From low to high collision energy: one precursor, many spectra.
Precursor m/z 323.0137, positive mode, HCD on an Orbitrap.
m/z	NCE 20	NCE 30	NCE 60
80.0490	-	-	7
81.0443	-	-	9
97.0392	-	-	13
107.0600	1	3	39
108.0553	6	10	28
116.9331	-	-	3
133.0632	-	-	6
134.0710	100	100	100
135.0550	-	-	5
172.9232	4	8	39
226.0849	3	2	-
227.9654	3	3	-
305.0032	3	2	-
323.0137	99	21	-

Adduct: [M+H]+
Fragments: 172.9232 C5H2BrO2+, 134.0710 C7H8N3+, 108.0553 C5H6N3+, 107.0600 C6H7N2+, 97.0392 C4H5N2O+
Formula: C12H11BrN4O2
Smiles: O=C(NC1CN(c2cnccn2)C1)c1ccc(Br)o1
